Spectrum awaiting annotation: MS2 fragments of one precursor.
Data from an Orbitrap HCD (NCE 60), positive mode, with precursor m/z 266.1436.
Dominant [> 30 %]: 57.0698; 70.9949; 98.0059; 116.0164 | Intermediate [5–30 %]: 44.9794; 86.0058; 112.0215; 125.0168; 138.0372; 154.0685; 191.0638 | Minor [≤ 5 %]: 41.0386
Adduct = [M+H]+
Neutral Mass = 265.1361
Precursor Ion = C12H20N5S+
Fragments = 154.0685 C8H12NS+, 98.0059 C4H4NS+, 57.0698 C4H9+
Diagnostic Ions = 57.0698 = butyl cation
Formula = C12H19N5S
Rdbe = 6
Groups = primary amine; thiazole
Smiles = CC(N)c1cn(Cc2csc(C(C)(C)C)n2)nn1
Name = 1-{1-[(2-tert-butyl-1,3-thiazol-4-yl)methyl]-1H-1,2,3-triazol-4-yl}ethan-1-amine
